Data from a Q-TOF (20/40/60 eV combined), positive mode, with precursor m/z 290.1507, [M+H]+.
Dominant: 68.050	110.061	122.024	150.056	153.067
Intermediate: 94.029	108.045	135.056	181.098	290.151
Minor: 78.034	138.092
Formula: C15H19N3O3
Name: N-[(3,5-dimethyl-1,2-oxazol-4-yl)methyl]-2-ethoxy-N-methylpyridine-3-carboxamide
Smiles: CCOc1ncccc1C(=O)N(C)Cc1c(C)noc1C
